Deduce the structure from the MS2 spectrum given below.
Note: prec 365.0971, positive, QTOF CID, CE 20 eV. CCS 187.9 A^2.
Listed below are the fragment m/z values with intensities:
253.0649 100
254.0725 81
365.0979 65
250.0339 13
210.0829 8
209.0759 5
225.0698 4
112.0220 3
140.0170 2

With [M+H]+ as the ion type, we get M = 365.0971 - 1.0073 = 364.0898.
formula_candidates=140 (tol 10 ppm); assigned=C17H17FN2O4S; error=+1.4 ppm; rdbe=10
The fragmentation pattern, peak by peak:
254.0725 C11H14N2O3S+, loss of C6H4FO
250.0339 C12H9FNO2S+, loss of C5H9NO2
Fragmentation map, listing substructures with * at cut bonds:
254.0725 *Cc1nc(C)c(C(=O)N2CCCC2C(=O)O)s1
250.0339 *C(=O)c1sc(COc2ccc(F)cc2)nc1C
Matched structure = (2R)-1-{2-[(4-fluorophenoxy)methyl]-4-methyl-1,3-thiazole-5-carbonyl}pyrrolidine-2-carboxylic acid, C17H17FN2O4S, s1c(COc2ccc(F)cc2)nc(C)c1C(=O)N1CCCC1C(=O)O
